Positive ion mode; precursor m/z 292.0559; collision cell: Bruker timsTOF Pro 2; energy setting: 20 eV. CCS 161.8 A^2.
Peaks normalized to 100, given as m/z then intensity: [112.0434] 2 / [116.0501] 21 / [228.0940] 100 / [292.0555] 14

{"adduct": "[M+H]+", "formula": "C13H10FN3O2S", "precursor_ion": "C13H11FN3O2S+", "smiles": "N#Cc1ccc(CS(=O)(=O)Nc2ccncc2F)cc1"}
